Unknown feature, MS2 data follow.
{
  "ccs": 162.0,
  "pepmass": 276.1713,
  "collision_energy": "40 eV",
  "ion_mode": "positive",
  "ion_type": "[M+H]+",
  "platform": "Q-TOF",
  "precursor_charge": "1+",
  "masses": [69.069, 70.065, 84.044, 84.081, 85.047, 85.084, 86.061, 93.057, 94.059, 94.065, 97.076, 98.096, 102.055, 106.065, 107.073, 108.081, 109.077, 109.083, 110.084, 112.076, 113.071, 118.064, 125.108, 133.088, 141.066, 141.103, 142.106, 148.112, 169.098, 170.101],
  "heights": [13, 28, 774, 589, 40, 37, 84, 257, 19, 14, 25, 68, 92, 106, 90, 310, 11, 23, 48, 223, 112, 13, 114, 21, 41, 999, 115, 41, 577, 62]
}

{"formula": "C15H21N3O2", "name": "(5S)-1,5-dimethyl-3-{2-[methyl(phenyl)amino]propyl}imidazolidine-2,4-dione", "smiles": "CC1C(=O)N(CC(C)N(C)c2ccccc2)C(=O)N1C"}
